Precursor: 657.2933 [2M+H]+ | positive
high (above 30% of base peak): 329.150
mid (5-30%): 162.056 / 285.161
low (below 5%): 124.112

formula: C18H20N2O4
fragments: 329.150 C18H21N2O4+; 285.161 C17H21N2O2+; 162.056 C9H8NO2+
rdbe: 10
smiles: Cc1ccc2oc(C(=O)N3C(C(=O)O)CC4CCCCC43)cc2n1
name: 1-{5-methylfuro[3,2-b]pyridine-2-carbonyl}-octahydro-1H-indole-2-carboxylic acid
instrument: Bruker timsTOF Pro 2
collision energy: 20/40/60 eV combined
ccs: 246.4
